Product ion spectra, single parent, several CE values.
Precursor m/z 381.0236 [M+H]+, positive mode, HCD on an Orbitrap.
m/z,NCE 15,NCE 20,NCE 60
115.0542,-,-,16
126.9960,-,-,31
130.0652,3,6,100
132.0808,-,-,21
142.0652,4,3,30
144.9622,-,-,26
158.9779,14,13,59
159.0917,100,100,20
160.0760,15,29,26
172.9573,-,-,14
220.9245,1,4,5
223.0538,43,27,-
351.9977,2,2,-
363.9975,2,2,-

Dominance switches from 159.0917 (C10H11N2+) to 130.0652 (C9H8N+) across the collision energy range.
{"formula": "C15H13ClN4O2S2", "smiles": "NCCc1cn(S(=O)(=O)c2c(Cl)nc3sccn23)c2ccccc12"}
